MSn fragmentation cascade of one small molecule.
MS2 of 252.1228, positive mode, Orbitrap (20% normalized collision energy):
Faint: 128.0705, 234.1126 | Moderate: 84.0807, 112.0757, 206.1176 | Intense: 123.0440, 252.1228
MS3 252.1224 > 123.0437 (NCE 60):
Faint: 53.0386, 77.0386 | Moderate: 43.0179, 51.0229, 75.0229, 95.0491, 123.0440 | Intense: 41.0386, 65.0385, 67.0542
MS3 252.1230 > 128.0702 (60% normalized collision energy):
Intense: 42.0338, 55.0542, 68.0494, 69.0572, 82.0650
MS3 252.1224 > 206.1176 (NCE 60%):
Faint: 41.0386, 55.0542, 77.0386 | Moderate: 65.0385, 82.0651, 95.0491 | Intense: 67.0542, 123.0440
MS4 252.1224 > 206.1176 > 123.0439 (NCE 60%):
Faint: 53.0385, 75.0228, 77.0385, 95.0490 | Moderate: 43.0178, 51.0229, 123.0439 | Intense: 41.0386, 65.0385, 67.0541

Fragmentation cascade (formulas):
C13H18NO4+ -(C6H11NO2)-> C7H7O2+
C13H18NO4+ -(C7H8O2)-> C6H10NO2+
C13H18NO4+ -(CH2O2)-> C12H16NO2+ -(C5H9N)-> C7H7O2+
Adduct: [M+H]+
Formula: C13H17NO4
Smiles: Cc1cc(C)c(C(=O)N2CCC(C)(C(=O)O)C2)o1
